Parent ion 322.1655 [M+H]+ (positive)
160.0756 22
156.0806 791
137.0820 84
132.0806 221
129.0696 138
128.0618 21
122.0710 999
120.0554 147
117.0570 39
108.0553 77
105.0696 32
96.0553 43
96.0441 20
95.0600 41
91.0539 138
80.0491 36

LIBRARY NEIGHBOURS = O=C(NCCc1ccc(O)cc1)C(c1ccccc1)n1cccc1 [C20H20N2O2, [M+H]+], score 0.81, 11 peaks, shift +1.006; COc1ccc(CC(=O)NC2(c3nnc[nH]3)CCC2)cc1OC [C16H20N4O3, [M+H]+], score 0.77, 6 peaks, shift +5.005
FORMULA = C18H19N5O
FRAGMENTS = 156.0806 C11H10N+; 132.0806 C9H10N+; 122.0710 C6H8N3+; 120.0554 C6H6N3+; 91.0539 C7H7+
DIAGNOSTIC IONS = 91.0539 = benzyl/tropylium
GROUPS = amide, benzene ring, pyrimidine
SMILES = N(CCNc1ncccn1)C(=O)C(c1ccccc1)n1cccc1
INSTRUMENT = Orbitrap ID-X
COLLISION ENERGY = NCE 60%
